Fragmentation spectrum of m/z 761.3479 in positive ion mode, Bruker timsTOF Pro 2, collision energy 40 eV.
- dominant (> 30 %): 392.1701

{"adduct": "[2M+Na]+", "formula": "C19H23N5O3", "precursor_ion": "C38H46N10NaO6+", "fragments": "392.1701 C19H23N5NaO3+"}
